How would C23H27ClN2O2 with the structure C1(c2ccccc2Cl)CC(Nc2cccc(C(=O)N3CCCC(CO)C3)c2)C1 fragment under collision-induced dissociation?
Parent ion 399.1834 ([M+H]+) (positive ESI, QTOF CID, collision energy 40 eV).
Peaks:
91.055 (7), 117.058 (8), 118.066 (27), 146.061 (7), 214.043 (5), 220.113 (7), 221.121 (7), 230.074 (4), 256.090 (9), 284.084 (100)
